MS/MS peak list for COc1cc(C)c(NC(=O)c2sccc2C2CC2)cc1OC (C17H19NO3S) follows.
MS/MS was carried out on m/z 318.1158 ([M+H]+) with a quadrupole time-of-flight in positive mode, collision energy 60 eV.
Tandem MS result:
77.0387	35 = C6H5+
79.0545	62
91.0545	3 = C7H7+
94.0653	2
97.0108	14 = C5H5S+
107.0496	3 = C7H7O+
121.0108	2 = C7H5S+
122.0186	3 = C7H6S+
122.0603	17 = C7H8NO+
123.0266	100 = C7H7S+
125.0224	5
151.0212	5 = C8H7OS+
166.0874	3 = C9H12NO2+
Ion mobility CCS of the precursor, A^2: 173.5
